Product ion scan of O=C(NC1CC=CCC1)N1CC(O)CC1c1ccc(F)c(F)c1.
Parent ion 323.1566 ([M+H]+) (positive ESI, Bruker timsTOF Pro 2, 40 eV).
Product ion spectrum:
165.0514	100	C10H7F2+
182.0777	44	C10H10F2N+
145.0448	24	C10H6F+
81.0697	22	C6H9+
141.0515	19	C8H7F2+
164.0428	14	C10H6F2+
86.0604	10	C4H8NO+
86.0242	8	C3H4NO2+
153.0509	6	C9H7F2+
79.0549	6
115.0542	5
173.0517	4
127.0362	3	C7H5F2+
